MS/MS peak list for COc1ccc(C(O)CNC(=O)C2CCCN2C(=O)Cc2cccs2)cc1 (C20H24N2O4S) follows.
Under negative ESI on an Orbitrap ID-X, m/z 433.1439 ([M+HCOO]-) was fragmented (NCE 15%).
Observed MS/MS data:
|peak_mz|intensity|
|:-:|:-:|
|44.9977|16|
|122.9904|6|
|139.0507|2|
|263.1393|18|
|289.1188|3|
|387.1377|100|
